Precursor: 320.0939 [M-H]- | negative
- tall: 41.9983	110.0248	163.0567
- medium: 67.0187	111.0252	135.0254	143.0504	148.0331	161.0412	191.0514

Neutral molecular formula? C16H16FNO5
Q: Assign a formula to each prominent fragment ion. 163.0567 C10H8FO-, 110.0248 C5H4NO2-, 41.9983 CNO-
Motif-indicating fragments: 41.9983 = cyanate
SMILES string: CC(CC(=O)O)NC(=O)c1ccc(COc2ccc(F)cc2)o1
Common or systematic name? 3-({5-[(4-fluorophenoxy)methyl]furan-2-yl}formamido)butanoic acid
Instrument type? Orbitrap ID-X
Energy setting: 60% (normalized)
